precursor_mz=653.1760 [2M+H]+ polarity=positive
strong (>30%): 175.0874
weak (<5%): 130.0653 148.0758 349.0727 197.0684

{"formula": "C16H14N4O2S", "groups": "lactam, aniline nitrogen, benzene ring, thiophene", "smiles": "O=C1NCCN(Cc2nc(-c3cccs3)no2)c2ccccc21", "instrument": "Bruker timsTOF Pro 2", "collision_energy": "60 eV", "ccs": "237.7"}
